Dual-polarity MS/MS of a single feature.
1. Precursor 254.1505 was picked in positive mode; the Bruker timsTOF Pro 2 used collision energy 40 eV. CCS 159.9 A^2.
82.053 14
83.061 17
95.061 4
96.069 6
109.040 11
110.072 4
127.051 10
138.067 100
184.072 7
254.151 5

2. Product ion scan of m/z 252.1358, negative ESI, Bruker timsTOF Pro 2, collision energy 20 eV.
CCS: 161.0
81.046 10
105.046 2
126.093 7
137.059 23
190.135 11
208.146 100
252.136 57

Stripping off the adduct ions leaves 253.1432 from 254.1505 as [M+H]+, 253.1431 from 252.1358 as [M-H]-.
1. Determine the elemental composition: C12H19N3O3
2. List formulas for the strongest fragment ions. from the [M-H]- precursor, 208.146 C11H18N3O-; 190.135 C11H16N3-; 137.059 C8H9O2-; 126.093 C7H12NO-; 81.046 C4H5N2-
3. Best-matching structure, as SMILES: Cn1cncc1C(=O)N(CC(=O)O)CC(C)(C)C
4. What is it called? 2-[N-(2,2-dimethylpropyl)-1-(1-methyl-1H-imidazol-5-yl)formamido]acetic acid
